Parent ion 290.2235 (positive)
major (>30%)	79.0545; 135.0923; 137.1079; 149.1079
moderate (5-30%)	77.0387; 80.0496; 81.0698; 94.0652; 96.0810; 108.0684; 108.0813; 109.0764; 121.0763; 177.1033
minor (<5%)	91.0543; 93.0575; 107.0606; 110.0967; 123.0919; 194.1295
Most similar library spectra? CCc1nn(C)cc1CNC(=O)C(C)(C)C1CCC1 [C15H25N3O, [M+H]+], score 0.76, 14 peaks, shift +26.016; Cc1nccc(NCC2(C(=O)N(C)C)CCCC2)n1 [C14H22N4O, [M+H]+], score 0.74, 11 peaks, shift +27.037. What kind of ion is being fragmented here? [M+H]+. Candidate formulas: C17H27N3O (+2.8 ppm), C15H32NO2P (-2.9 ppm), C10H24FN9 (+8.1 ppm), C14H31N3OS (-8.9 ppm); 6 CHNOPSFCl formulas within 10 ppm. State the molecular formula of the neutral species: C17H27N3O. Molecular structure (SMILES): C1(CNC(=O)Cn2c(C)nc3c2CCCC3)CCCCC1. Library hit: N-(cyclohexylmethyl)-2-(2-methyl-4,5,6,7-tetrahydro-1H-1,3-benzodiazol-1-yl)acetamide. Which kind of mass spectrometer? Bruker timsTOF Pro 2. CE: 60 eV. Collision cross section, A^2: 178.1.
